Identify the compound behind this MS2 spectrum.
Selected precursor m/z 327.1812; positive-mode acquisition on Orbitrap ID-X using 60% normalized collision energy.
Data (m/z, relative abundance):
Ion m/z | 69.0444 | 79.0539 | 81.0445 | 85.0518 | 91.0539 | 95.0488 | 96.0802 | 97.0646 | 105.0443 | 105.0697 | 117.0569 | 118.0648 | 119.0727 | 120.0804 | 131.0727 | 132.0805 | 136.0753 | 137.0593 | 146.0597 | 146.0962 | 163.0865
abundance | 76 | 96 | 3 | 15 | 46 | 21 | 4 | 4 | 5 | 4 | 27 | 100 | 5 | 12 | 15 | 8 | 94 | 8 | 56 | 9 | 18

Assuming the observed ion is [M+H]+, M is 327.1812 - 1.0073 = 326.1739 Da.
17 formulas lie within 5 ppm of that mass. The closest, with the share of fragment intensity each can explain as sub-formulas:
C18H22N4O2 -1.1 ppm, 100%
C13H23ClN8 +1.5 ppm, 92%
C11H22N10S -3.2 ppm, 66%
C11H19FN10O +3.6 ppm, 99%
C15H23FN4O3 -4.6 ppm, 100%
Result: C18H22N4O2 (-1.1 ppm, RDBE 10). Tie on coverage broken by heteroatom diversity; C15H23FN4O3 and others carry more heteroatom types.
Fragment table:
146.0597 C9H8NO+, loss of C9H15N3O
136.0753 C8H10NO+, loss of C10H13N3O
118.0648 C8H8N+, loss of C10H15N3O2
117.0569 C8H7N+, loss of C10H16N3O2
95.0488 C6H7O+, loss of C12H16N4O
79.0539 C6H7+, loss of C12H16N4O2
69.0444 C3H5N2+, loss of C15H18N2O2
Each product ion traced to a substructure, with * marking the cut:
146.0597 *C(=O)c1ccnc2c1CCC2
118.0648 *c1ccnc2c1CCC2
117.0569 *c1ccnc2c1CCC2
95.0488 *CC1CC(*)C(O)C1
Assigned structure O=C(NC1CC(Cn2cccn2)CC1O)c1ccnc2c1CCC2; molecular formula C18H22N4O2.
